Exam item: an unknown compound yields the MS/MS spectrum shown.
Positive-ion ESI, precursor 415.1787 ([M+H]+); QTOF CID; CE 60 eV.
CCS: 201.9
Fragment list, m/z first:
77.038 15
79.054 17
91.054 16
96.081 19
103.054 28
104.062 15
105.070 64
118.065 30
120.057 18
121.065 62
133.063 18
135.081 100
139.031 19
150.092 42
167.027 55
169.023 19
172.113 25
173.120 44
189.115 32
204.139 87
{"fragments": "204.139 C13H18NO+, 135.081 C9H11O+, 105.070 C8H9+", "formula": "C23H27ClN2O3", "groups": "amide, methoxy, tertiary amine, benzene ring, pyrrolidine, aryl chloride", "smiles": "COc1ccc(C(CN2CCCC2)NC(=O)Cc2cc(Cl)cc3c2OCC3)cc1", "name": "2-(5-chloro-2,3-dihydro-1-benzofuran-7-yl)-N-[1-(4-methoxyphenyl)-2-(pyrrolidin-1-yl)ethyl]acetamide"}
